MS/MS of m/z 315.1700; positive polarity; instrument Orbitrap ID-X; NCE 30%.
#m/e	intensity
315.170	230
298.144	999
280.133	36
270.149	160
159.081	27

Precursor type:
[M+H]+
Molecule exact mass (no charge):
314.1630
Elemental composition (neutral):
C18H22N2O3
Fragmentation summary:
298.144 C18H20NO3+, 280.133 C18H18NO2+, 270.149 C17H20NO2+
Compound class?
Phenylpropanoids and polyketides / Coumarins and derivatives
Compound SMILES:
Cc1ccc2c(CN3CCC(C(N)=O)CC3)cc(=O)oc2c1C
